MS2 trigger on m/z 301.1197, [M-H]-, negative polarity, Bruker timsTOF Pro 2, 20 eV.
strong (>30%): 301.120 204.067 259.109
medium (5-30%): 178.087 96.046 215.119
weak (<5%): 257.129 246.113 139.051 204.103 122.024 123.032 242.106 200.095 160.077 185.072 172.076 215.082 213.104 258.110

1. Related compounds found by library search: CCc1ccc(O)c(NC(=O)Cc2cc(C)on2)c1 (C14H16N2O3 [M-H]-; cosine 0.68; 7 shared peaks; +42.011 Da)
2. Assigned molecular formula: C16H18N2O4
3. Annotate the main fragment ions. 259.109 C14H15N2O3-, 215.119 C13H15N2O-, 204.067 C11H10NO3-, 178.087 C10H12NO2-, 96.046 C5H6NO-
4. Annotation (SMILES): O=C(O)C(C)Cc1ccc(NC(=O)Cc2cc(C)on2)cc1
